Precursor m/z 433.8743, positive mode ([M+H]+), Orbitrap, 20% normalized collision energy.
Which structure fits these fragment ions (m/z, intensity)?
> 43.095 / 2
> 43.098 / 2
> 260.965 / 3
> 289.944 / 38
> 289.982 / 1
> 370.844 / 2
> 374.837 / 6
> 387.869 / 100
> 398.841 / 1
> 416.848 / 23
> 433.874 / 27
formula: C9H9I2NO3
smiles: NC(Cc1cc(I)c(O)c(I)c1)C(=O)O
name: 3,5-Diiodo-L-tyrosine
